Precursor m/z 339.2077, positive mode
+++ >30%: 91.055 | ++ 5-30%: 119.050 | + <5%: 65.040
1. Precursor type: [M+H]+
2. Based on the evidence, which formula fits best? C21H26N2O2
3. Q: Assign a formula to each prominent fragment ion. 119.050 C8H7O+; 91.055 C7H7+
4. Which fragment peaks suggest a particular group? 91.055 = benzyl/tropylium
5. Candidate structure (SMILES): Cc1ccccc1C(=O)N(C)CC1(O)CCN(Cc2ccccc2)C1
6. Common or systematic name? N-[(1-benzyl-3-hydroxypyrrolidin-3-yl)methyl]-N,2-dimethylbenzamide
7. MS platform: Bruker timsTOF Pro 2
8. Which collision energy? 60 eV
9. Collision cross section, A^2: 180.2
